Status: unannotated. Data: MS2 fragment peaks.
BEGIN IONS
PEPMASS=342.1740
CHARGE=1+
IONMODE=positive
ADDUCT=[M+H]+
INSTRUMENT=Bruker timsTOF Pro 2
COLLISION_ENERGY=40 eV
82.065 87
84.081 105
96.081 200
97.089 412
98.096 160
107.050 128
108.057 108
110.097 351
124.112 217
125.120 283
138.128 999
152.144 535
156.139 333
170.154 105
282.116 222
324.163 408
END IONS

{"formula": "C17H27NO4S", "smiles": "CCC(O)C1CCCCN1CCS(=O)(=O)c1cccc(OC)c1"}
